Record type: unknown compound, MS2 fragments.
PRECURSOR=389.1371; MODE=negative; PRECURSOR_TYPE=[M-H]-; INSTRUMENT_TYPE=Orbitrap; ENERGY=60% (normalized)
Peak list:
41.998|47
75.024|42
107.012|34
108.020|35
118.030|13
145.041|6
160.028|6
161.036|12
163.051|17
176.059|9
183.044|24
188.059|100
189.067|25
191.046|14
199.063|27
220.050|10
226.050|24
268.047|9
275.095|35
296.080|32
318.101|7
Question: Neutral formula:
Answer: C20H18N6O3
Question: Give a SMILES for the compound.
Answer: CCn1c(=O)[nH]c2cc(C(=O)Nc3cnn(Cc4cccnc4)c3)ccc2c1=O
